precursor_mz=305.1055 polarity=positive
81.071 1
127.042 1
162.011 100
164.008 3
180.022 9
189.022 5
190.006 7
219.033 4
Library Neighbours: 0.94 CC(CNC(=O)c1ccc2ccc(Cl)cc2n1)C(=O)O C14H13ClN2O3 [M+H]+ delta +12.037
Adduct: [M+H]+
Formula: C16H17ClN2O2
Smiles: CC1(CNC(=O)c2ccc3ccc(Cl)cc3n2)CCOC1
Name: 7-chloro-N-[(3-methyloxolan-3-yl)methyl]quinoline-2-carboxamide
Instrument: Bruker timsTOF Pro 2
Collision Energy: 40 eV
Ccs: 171.6
